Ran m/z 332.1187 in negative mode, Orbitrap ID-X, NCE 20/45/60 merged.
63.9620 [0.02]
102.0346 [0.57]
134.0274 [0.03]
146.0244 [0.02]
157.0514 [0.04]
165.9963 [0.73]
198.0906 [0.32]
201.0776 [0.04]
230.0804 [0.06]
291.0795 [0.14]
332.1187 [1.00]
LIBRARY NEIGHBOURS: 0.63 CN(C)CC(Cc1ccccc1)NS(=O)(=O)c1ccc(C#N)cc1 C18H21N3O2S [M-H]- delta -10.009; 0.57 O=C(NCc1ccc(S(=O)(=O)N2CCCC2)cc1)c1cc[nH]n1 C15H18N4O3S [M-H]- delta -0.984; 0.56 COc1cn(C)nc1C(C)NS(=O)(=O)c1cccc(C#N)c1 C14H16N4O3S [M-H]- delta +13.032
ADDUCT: [M-H]-
CANDIDATE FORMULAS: C15H19N5O2S (+0.1 ppm), C10H19F4N5OS (+4.0 ppm), C12H25F2NO3S2 (+4.8 ppm); 30 CHNOPSFCl formulas within 5 ppm
FORMULA: C15H19N5O2S
FRAGMENTS: 291.0795 C12H13N5O2S-, 198.0906 C11H10N4-, 165.9963 C7H4NO2S-, 157.0514 C8H5N4-
NAME: N-(prop-2-en-1-yl)-5-[3-(pyrrolidine-1-sulfonyl)phenyl]-4H-1,2,4-triazol-3-amine
SMILES: N1(S(=O)(=O)c2cccc(-c3nc(NCC=C)n[nH]3)c2)CCCC1
